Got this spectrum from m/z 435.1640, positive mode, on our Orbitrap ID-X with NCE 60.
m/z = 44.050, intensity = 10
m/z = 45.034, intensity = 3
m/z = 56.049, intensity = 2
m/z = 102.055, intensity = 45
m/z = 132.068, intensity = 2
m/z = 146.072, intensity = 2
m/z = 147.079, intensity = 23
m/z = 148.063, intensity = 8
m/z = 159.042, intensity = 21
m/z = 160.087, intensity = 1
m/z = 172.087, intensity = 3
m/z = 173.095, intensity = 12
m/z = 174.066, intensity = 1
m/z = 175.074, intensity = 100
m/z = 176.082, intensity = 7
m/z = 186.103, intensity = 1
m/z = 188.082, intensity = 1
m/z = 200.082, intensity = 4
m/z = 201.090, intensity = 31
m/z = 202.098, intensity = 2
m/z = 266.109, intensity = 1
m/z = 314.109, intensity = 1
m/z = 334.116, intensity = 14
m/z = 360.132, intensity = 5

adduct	[M+H]+
neutral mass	434.1566
candidate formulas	C21H21F3N4O3 (+0.3 ppm), C11H28ClFN10OS2 (+1.3 ppm), C15H31FN2O7S2 (+2.4 ppm); 105 CHNOPSFCl formulas within 5 ppm
formula	C21H21F3N4O3
fragments	334.116 C17H15F3N3O+, 175.074 C9H9N3O+, 159.042 C8H6F3+, 147.079 C8H9N3+, 102.055 C4H8NO2+
groups	amide; alcohol; aniline nitrogen; benzene ring; trifluoromethyl
smiles	Cc1nc2ccc(NCc3cccc(C(F)(F)F)c3)cc2n(CCNC(=O)CO)c1=O
